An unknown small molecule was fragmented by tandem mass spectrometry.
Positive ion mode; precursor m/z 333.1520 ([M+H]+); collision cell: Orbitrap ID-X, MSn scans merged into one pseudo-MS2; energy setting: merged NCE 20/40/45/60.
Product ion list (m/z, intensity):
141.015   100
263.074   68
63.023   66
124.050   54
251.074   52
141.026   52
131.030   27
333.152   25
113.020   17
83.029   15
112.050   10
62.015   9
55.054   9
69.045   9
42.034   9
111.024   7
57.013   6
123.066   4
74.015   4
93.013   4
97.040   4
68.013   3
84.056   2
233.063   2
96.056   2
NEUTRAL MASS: 332.1449
PRECURSOR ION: C17H19F2N4O+
FRAGMENTS: 263.074 C12H9F2N4O+, 251.074 C11H9F2N4O+, 141.015 C7H3F2O+, 124.050 C5H6N3O+, 113.020 C6H3F2+
FORMULA: C17H18F2N4O
RDBE: 10
GROUPS: amide; benzene ring; pyrimidine; aryl fluoride
SMILES: O=C(Nc1cnc(N2CCCCCC2)nc1)c1cc(F)ccc1F
NAME: N-[2-(AZEPAN-1-YL)PYRIMIDIN-5-YL]-2,5-DIFLUOROBENZAMIDE
